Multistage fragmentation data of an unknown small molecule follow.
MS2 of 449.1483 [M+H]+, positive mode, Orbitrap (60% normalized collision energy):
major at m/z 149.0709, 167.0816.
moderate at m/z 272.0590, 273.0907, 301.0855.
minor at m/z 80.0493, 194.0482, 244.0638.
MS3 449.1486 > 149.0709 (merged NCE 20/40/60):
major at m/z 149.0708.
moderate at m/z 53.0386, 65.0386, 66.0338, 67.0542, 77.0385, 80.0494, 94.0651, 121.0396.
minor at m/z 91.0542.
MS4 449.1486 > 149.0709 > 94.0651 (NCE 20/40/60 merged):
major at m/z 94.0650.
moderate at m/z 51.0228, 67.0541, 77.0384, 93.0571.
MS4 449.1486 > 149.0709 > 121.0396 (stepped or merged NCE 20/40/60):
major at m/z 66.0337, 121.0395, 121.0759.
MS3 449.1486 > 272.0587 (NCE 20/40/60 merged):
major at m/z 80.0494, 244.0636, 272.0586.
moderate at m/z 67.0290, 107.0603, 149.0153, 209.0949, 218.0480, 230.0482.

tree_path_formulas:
C23H22ClN6O2+ -(C15H13ClN4O)-> C8H9N2O+ -(C2HNO)-> C6H8N+
C23H22ClN6O2+ -(C15H13ClN4O)-> C8H9N2O+ -(C2H4)-> C6H5N2O+
C23H22ClN6O2+ -(C9H11N3O)-> C14H11ClN3O+
Q: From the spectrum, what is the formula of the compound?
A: C23H21ClN6O2
Q: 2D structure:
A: c1ccc(Cl)c(-c2cc3nc4c(c(=O)n3[nH]2)CCN(C(=O)c2n[nH]c3c2CCCC3)C4)c1
